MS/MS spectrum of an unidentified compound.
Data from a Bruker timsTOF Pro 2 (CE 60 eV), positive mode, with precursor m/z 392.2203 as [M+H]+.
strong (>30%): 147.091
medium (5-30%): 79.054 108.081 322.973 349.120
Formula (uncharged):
C21H25N7O
Structure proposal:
n1(-c2ncccc2CNC(=O)N2CCN(c3ccccc3)CC2CC)cncn1
